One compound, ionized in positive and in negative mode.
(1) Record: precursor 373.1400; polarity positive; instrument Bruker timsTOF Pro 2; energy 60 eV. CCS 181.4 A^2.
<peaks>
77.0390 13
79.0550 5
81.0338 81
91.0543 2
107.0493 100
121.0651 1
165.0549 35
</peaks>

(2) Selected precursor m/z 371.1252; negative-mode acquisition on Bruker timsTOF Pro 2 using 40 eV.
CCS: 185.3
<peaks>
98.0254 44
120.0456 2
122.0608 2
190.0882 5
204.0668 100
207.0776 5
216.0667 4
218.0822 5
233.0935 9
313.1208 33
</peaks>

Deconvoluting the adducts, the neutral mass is 372.1327 from 373.1400 as [M+H]+, 372.1325 from 371.1252 as [M-H]-.
Q: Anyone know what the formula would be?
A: C19H20N2O6
Q: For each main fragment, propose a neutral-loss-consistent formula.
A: from the [M+H]+ precursor, 165.0549 C9H9O3+, 107.0493 C7H7O+, 81.0338 C5H5O+, 79.0550 C6H7+, 77.0390 C6H5+
Q: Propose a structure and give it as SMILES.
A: O=C(O)COc1cccc(CNC(=O)C2CC(=O)N(Cc3ccco3)C2)c1
Q: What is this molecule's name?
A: 2-{3-[({1-[(furan-2-yl)methyl]-5-oxopyrrolidin-3-yl}formamido)methyl]phenoxy}acetic acid
